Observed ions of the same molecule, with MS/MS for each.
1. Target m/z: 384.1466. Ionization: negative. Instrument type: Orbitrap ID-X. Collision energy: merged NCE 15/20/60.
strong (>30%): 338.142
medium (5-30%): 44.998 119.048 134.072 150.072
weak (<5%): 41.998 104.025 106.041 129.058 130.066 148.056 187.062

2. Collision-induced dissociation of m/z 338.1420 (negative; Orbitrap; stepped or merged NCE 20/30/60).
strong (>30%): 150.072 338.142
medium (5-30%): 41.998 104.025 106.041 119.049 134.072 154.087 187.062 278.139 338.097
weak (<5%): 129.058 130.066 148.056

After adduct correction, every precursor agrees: 339.1484 from 384.1466 as [M+HCOO]-, 339.1493 from 338.1420 as [M-H]-.
formula	C18H18FN5O
fragments	from the [M-H]- precursor, 278.139 C16H16N5-, 187.062 C9H7N4O-, 150.072 C9H9FN-, 106.041 C5H4N3-, 104.025 C5H2N3-
smiles	C1CC1c1cc(NC(=O)c2cn(C)nc2-c2cnn(C)c2)ccc1F
